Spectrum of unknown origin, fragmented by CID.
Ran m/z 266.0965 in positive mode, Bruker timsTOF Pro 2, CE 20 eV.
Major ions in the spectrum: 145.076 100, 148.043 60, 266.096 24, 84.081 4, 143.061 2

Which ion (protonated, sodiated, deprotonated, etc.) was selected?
[M+H]+
State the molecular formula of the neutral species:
C12H15N3O2S
Structural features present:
aniline nitrogen; nitrile; sulfonamide; benzene ring
SMILES:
N#Cc1ccc(NCCN2CCCS2(=O)=O)cc1
